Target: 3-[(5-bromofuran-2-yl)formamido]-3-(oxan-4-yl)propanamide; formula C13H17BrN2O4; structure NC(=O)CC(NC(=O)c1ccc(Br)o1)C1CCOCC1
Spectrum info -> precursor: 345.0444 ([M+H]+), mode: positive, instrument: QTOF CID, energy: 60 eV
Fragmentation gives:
WEAK [<5%]: m/z 83.049 [C5H7O+], 124.077 [C7H10NO+]
MEDIUM [5-30%]: m/z 91.054 [C7H7+], 93.071 [C7H9+], 97.066 [C6H9O+], 116.934 [C3H2Br+]
STRONG [>30%]: m/z 77.040 [C6H5+], 172.923 [C5H2BrO2+]
